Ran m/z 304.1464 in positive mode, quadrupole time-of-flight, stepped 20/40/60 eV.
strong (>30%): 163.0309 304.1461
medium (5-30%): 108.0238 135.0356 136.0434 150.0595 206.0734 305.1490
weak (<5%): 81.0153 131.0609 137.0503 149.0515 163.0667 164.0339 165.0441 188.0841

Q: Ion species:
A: [M+H]+
Q: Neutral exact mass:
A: 303.1383
Q: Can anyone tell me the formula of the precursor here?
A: C16H19FN3O2+
Q: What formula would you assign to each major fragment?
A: 206.0734 C10H9FN3O+, 163.0309 C8H4FN2O+, 136.0434 C7H5FN2+, 135.0356 C7H4FN2+
Q: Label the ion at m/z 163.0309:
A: C8H4FN2O+
Q: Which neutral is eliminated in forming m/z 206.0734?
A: C6H10O
Q: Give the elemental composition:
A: C16H18FN3O2
Q: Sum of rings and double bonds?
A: 9
Q: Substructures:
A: amide; benzene ring; morpholine; imidazole; aryl fluoride
Q: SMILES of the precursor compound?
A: n1c[nH]c2ccc(C(=O)N3CCOCC3(C)C3CC3)c(F)c12
